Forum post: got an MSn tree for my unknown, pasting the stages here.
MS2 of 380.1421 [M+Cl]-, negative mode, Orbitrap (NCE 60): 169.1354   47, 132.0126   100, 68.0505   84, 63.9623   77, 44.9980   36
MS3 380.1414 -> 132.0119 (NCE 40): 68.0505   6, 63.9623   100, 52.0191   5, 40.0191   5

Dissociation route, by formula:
C15H27ClN3O4S- -(C11H21ClN2O2)-> C4H6NO2S-
- What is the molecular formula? C15H27N3O4S
- Structure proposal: CC(C)N1C(=O)CN(C(=O)CC2(C)CCS(=O)(=O)N2)CC1(C)C
